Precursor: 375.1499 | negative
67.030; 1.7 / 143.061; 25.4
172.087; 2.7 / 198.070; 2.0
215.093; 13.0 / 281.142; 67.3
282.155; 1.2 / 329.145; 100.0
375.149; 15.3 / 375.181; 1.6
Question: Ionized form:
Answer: [M+HCOO]-
Question: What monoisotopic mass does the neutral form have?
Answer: 330.1514
Question: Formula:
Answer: C17H22N4OS
Question: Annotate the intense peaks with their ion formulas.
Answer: 329.145 C17H21N4OS-; 281.142 C16H17N4O-; 215.093 C11H11N4O-
Question: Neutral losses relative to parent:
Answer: CH2O2 (formic acid from the adduct) to 329.145
Question: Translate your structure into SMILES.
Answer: CSC1CCC(NC(=O)NCc2cccc(-n3ccnc3)c2)C1
Question: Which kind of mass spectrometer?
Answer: Bruker timsTOF Pro 2
Question: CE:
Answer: 20/40/60 eV combined
Question: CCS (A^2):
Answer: 193.4
